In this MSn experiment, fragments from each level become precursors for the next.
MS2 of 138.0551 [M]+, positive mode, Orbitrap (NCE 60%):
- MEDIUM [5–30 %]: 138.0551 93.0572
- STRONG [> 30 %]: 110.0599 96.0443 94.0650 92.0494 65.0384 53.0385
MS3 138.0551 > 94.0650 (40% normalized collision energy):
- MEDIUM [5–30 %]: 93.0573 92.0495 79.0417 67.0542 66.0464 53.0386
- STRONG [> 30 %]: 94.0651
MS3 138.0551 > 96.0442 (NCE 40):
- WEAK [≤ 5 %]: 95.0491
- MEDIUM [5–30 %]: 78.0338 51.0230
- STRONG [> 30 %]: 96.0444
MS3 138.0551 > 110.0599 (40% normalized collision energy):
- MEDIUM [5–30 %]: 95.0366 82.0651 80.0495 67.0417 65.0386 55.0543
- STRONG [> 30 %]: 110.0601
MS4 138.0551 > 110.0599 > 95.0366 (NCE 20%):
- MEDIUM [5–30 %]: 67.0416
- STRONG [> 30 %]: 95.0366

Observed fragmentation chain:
C7H8NO2+ -(CO2)-> C6H8N+
C7H8NO2+ -(C2H2O)-> C5H6NO+
C7H8NO2+ -(CO)-> C6H8NO+ -(CH3)-> C5H5NO+
- Provide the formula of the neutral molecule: C7H8NO2+
- What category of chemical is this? Organoheterocyclic compounds > Pyridines and derivatives > Pyridinecarboxylic acids and derivatives
- Compound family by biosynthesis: Alkaloids / Nicotinic acid alkaloids
- Structural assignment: OC(=O)c1ccc[n+](C)c1
- What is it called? Trigonelline
- Where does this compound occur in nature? Coffea arabica, Schumanniophyton magnificum, Pisum sativum, Trigonella foenum-graecum and others
